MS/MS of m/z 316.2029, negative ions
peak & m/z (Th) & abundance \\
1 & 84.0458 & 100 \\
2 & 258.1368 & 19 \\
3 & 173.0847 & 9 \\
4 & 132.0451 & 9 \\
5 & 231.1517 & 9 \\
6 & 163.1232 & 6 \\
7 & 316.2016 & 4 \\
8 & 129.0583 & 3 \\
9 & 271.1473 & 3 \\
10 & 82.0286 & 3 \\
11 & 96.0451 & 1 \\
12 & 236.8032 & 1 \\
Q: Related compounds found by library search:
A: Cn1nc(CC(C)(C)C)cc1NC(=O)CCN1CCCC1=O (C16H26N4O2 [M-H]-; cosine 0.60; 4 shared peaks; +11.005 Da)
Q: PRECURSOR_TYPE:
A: [M-H]-
Q: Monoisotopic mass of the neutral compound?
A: 317.2103
Q: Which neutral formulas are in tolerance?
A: C18H27N3O2 (-0.5 ppm), C13H28ClN7 (+2.2 ppm), C13H27F4N3O (+3.6 ppm), C11H24FN9O (+4.4 ppm), C14H23N9 (+8.0 ppm); 11 CHNOPSFCl formulas within 10 ppm
Q: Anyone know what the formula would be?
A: C18H27N3O2
Q: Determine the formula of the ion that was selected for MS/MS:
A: C18H26N3O2-
Q: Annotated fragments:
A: 258.1368 C15H18N2O2-; 231.1517 C14H19N2O-; 173.0847 C11H11NO-; 132.0451 C8H6NO-; 84.0458 C4H6NO-
Q: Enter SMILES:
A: CC(CC(=O)Nc1ccc(CCN(C)C)cc1)N1CCCC1=O
Q: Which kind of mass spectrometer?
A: Bruker timsTOF Pro 2
Q: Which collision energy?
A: 40 eV
Q: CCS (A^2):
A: 202.8
